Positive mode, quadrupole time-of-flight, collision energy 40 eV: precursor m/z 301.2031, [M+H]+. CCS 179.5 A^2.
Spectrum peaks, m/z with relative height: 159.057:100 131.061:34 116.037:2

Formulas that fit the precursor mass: C9H26ClFN8 (+1.7 ppm), C17H24N4O (+2.7 ppm), C12H24F4N4 (+7.0 ppm); 11 CHNOPSFCl formulas within 10 ppm. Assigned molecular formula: C17H24N4O. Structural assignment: CCC(C)N1CCN(C(=O)c2ccc3c(c2)ncn3C)CC1. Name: 5-[4-(butan-2-yl)piperazine-1-carbonyl]-1-methyl-1H-1,3-benzodiazole.
